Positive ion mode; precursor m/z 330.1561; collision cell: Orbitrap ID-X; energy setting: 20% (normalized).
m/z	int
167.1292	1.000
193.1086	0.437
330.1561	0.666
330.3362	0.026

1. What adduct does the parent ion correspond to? [M+H]+
2. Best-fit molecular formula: C16H19N5O3
3. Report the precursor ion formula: C16H20N5O3+
4. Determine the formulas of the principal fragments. 193.1086 C9H13N4O+, 167.1292 C8H15N4+
5. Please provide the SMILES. n1c(C)cc(CNC(=O)Nc2ccc3c(c2)OCO3)nc1N(C)C
